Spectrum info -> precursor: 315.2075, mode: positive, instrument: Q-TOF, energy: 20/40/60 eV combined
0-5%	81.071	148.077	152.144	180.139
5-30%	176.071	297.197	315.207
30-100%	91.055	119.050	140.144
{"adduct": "[M+H]+", "neutral_losses": "H2O (water) to 297.197", "formula": "C19H26N2O2", "smiles": "Cc1ccccc1C(=O)NCC(=O)N1CCC2(CCC(C)C2)C1"}
